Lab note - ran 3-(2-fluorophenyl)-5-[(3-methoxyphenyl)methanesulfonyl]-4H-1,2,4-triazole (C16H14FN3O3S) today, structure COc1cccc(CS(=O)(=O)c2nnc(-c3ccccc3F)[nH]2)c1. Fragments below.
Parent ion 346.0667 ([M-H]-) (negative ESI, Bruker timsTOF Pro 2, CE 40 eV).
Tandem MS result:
66.0098  81,
141.0318  41,
161.0402  88,
193.0126  29,
210.0135  16,
225.0022  31,
266.0735  100,
346.0663  34
Collision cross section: 174.7
